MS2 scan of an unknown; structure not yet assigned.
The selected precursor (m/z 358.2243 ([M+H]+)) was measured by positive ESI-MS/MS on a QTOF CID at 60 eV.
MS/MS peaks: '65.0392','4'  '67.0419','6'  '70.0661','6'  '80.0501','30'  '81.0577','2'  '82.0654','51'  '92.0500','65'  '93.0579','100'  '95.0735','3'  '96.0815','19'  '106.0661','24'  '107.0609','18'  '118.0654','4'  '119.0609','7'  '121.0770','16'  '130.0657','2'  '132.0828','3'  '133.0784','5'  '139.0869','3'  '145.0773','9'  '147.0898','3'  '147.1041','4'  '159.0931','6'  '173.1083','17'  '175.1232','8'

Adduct [M+H]+ -> M = 358.2243 - 1.0073 = 357.2170 Da
Formula: C19H27N5O2, +1.5 ppm, RDBE 9 (one of 30 candidates at 10 ppm).
Reading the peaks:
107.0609 C6H7N2+, loss of C13H21N3O2
106.0661 C7H8N+, loss of C12H20N4O2
96.0815 C6H10N+, loss of C13H18N4O2
93.0579 C6H7N+, loss of C13H21N4O2
92.0500 C6H6N+, loss of C13H22N4O2
82.0654 C5H8N+, loss of C14H20N4O2
80.0501 C5H6N+, loss of C14H22N4O2
Which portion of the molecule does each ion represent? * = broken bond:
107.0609 *c1c(C)nn(C)c1C
96.0815 *CN1CCC(*)CC1
93.0579 *Cc1ccncc1
92.0500 *Cc1ccncc1
Answer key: N-{1-[(pyridin-4-yl)methyl]piperidin-4-yl}-2-[(1,3,5-trimethyl-1H-pyrazol-4-yl)oxy]acetamide (C19H27N5O2); SMILES Cc1nn(C)c(C)c1OCC(=O)NC1CCN(Cc2ccncc2)CC1
